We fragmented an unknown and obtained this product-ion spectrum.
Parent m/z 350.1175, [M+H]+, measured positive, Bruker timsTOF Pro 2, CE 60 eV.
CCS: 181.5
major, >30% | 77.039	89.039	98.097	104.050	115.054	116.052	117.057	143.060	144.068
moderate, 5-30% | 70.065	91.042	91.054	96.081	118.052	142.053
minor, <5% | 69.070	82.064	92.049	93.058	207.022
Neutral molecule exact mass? 349.1096. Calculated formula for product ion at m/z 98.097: C6H12N+. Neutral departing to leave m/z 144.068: C7H12NO4S. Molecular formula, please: C16H19N3O4S. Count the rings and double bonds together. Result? 9. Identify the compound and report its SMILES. c1(-n2cc(S(=O)(=O)N3CCCC(C)C3C(=O)O)cn2)ccccc1.
